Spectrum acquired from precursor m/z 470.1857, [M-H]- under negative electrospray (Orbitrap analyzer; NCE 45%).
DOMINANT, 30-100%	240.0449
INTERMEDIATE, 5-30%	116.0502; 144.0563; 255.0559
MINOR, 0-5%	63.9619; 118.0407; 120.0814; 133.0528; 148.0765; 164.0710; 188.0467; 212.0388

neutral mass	471.1940
formula	C23H29N5O4S
fragments	255.0559 C9H11N4O3S-; 240.0449 C9H10N3O3S-; 116.0502 C8H6N-
groups	amide; methoxy; sulfonamide; benzene ring; piperidine
smiles	CCc1ccccc1NC(=O)C1CCCCN1S(=O)(=O)c1ccc2c(c1)nnn2CCOC
name	N-(2-ethylphenyl)-1-{[1-(2-methoxyethyl)-1H-1,2,3-benzotriazol-5-yl]sulfonyl}piperidine-2-carboxamide
